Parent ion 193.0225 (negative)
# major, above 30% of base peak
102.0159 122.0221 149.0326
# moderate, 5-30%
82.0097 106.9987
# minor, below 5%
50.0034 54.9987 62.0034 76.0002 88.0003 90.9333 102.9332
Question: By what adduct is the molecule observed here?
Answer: [M-H]-
Question: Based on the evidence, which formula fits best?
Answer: C6H5F3N2O2
Question: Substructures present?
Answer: carboxylic acid, pyrazole, trifluoromethyl
Question: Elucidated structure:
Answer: Cn1ncc(C(F)(F)F)c1C(=O)O
Question: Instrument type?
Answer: Orbitrap ID-X, MSn scans merged into one pseudo-MS2
Question: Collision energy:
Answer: NCE 15/20/40/60 merged
